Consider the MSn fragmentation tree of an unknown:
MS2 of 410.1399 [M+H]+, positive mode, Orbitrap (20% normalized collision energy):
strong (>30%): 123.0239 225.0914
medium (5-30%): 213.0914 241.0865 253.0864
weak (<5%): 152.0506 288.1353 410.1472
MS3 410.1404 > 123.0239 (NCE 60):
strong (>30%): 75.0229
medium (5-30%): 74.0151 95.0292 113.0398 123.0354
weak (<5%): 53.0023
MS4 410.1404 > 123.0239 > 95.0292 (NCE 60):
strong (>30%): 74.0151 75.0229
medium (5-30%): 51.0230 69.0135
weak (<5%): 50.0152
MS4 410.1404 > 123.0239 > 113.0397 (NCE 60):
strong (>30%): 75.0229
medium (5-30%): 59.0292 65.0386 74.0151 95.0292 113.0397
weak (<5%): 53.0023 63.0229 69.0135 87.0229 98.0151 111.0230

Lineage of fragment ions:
C23H21FNO5+ -(C16H17NO4)-> C7H4FO+ -(CO)-> C6H4F+
{"formula": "C23H20FNO5", "class": "Naphthalenes", "smiles": "COc1ccc2cc(OCC3(C(=O)O)CN(C(=O)c4ccc(F)cc4)C3)ccc2c1"}
